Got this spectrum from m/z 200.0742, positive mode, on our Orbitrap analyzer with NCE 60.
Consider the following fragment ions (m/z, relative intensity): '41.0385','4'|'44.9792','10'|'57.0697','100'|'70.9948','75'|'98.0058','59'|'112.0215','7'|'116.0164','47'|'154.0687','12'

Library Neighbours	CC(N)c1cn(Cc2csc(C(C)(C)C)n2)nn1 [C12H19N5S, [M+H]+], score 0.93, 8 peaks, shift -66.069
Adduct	[M+H]+
Neutral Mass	199.0667
Candidate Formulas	C7H7F2N5 (-0.1 ppm), C9H13NO2S (+1.1 ppm), C6H14FNO3S (-4.6 ppm)
Formula	C9H13NO2S
Smiles	CC(C)(C)c1nc(CC(=O)O)cs1
Name	2-(2-tert-butyl-1,3-thiazol-4-yl)acetic acid
